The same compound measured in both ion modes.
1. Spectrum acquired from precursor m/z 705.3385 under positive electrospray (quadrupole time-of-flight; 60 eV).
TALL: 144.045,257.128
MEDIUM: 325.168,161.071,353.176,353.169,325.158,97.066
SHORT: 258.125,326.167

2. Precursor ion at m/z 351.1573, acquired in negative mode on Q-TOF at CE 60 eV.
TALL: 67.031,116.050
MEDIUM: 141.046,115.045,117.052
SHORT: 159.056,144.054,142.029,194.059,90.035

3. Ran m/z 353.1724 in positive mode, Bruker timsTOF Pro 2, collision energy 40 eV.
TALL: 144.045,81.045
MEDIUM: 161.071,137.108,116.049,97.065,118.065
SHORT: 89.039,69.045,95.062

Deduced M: 352.1656 from 705.3385 as [2M+H]+; 352.1646 from 351.1573 as [M-H]-; 352.1651 from 353.1724 as [M+H]+.
Formula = C18H20N6O2
Fragments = from the [M+H]+ precursor, 161.071 C9H9N2O+, 144.045 C9H6NO+, 137.108 C8H13N2+, 116.049 C8H6N+, 81.045 C4H5N2+
Smiles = O=C(NC1CC(Cn2ccnc2)CC1O)c1ccc(-n2ccnn2)cc1
